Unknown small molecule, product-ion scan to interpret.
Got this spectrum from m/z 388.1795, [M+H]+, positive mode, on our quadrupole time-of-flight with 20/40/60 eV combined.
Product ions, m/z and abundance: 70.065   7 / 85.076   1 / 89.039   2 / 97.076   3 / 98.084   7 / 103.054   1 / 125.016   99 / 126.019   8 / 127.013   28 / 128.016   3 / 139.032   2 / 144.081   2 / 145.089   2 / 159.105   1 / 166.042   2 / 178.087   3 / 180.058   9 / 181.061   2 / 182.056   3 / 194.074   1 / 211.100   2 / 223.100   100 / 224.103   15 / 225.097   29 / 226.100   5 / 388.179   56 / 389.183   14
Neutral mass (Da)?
387.1714
Write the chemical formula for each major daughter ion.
223.100 C12H16ClN2+; 180.058 C10H11ClN+; 125.016 C7H6Cl+
Deduce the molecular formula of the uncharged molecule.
C21H26ClN3O2
Structure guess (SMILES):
COc1ccccc1NC(=O)CCN1CCN(Cc2ccc(Cl)cc2)CC1
Compound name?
3-{4-[(4-chlorophenyl)methyl]piperazin-1-yl}-N-(2-methoxyphenyl)propanamide
